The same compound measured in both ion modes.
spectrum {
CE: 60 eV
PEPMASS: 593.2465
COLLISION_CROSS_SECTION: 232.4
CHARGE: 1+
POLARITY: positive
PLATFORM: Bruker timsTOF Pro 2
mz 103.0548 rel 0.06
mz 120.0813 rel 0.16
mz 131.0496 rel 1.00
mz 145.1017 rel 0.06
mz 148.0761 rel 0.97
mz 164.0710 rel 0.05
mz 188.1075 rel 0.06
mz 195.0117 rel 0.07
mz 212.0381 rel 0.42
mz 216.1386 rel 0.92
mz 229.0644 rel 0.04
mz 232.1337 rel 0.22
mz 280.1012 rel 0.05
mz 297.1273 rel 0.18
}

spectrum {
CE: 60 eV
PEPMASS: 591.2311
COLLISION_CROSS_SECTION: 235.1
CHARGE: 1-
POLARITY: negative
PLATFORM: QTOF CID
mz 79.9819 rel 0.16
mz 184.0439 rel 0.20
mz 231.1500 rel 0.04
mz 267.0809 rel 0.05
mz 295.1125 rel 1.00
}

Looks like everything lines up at 296.1196 from 593.2465 as [2M+H]+; 296.1192 from 591.2311 as [2M-H]- neutral.
Formula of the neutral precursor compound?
C14H20N2O3S
Main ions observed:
from the [2M-H]- precursor, 295.1125 C14H19N2O3S-, 267.0809 C12H15N2O3S-, 184.0439 C8H10NO2S-, 79.9819 H2NO2S-
Write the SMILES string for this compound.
Cc1cc(C)c(S(N)(=O)=O)cc1C(=O)NCC1CCC1
